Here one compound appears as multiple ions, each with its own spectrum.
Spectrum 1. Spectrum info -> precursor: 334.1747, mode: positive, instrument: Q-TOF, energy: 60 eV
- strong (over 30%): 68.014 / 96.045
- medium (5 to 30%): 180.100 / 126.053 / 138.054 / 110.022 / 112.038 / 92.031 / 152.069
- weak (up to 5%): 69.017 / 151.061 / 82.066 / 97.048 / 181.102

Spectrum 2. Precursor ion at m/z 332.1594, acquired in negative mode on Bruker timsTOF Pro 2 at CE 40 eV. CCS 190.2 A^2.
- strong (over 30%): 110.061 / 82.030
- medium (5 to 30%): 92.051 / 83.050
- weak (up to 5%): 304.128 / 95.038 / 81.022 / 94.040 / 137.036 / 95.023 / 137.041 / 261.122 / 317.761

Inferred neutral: 333.1674 from 334.1747 as [M+H]+, 333.1667 from 332.1594 as [M-H]-
1. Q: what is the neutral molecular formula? C15H22F3N3O2
2. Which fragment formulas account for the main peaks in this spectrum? from the [M-H]- precursor, 304.128 C13H17F3N3O2-; 110.061 C6H8NO-; 95.038 C5H5NO-; 83.050 C5H7O-; 82.030 C4H4NO-
3. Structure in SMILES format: CCc1noc(C)c1C(=O)NCC1CCN(CC(F)(F)F)CC1
